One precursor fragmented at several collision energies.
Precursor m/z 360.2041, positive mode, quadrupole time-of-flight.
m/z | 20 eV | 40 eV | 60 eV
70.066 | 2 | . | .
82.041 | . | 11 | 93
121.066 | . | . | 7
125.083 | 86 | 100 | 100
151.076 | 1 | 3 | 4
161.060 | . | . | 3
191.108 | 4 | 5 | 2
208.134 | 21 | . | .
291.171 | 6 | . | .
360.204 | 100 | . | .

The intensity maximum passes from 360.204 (C18H26N5O3+) at low energy to 125.083 (C5H9N4+) at high energy.
Determine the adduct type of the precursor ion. [M+H]+
Identify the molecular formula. C18H25N5O3
Report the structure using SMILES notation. COc1ccc(C2CCCN2C(=O)CN(C)Cc2nnc[nH]2)c(OC)c1
